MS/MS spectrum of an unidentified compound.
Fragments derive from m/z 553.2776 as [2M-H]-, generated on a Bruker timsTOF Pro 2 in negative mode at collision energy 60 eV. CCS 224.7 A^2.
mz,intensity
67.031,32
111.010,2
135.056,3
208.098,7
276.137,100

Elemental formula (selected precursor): C28H37N6O6-
Write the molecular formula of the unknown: C14H19N3O3
How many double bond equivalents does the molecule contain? 7
Report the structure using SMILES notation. CC1CCN(C(=O)C2CC2C(=O)O)CC1n1ccnc1
